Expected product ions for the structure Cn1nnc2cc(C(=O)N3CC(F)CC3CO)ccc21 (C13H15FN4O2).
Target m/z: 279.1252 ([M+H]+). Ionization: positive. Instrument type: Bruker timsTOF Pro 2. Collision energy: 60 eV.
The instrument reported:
strong (>30%): 104.0499 117.0215
medium (5-30%): 63.0239 77.0394 78.0347 89.0267 132.0451 [C5H7FNO2+] 133.0643
weak (<5%): 62.0163 66.0350 91.0182 105.0340 [C7H5O+]
Collision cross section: 164.3
